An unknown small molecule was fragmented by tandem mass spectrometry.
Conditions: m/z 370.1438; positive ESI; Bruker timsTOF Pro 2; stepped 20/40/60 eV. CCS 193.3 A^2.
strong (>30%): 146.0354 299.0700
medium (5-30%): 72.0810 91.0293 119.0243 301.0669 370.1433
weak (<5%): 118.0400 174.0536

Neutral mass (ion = [M+H]+): 370.1438 - 1.0073 = 369.1365 Da.
10 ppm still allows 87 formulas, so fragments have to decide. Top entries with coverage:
C14H17F2N7O3 +1.2 ppm, 93%
C12H19F4N7S +1.8 ppm, 93%
C19H20ClN5O +2.4 ppm, 93%
Product-ion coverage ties C19H20ClN5O with C14H17F2N7O3; formula assigned as C19H20ClN5O (+2.4 ppm, RDBE 12).
MS2 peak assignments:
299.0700 C15H12ClN4O+, loss of pyrrolidine (C4H9N)
146.0354 C7H4N3O+, loss of C12H17ClN2
118.0400 C6H4N3+, loss of C13H17ClN2O
72.0810 C4H10N+, loss of C15H11ClN4O
Best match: O=C(NCC(c1cccc(Cl)c1)N1CCCC1)c1ccc2nncn2c1 [C19H20ClN5O]
